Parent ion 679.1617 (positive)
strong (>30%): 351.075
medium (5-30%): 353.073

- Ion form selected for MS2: [2M+Na]+
- From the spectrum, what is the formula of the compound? C15H15F3N2OS
- RDBE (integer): 8
- Instrument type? Bruker timsTOF Pro 2
- Energy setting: stepped 20/40/60 eV
- Collision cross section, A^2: 252.6
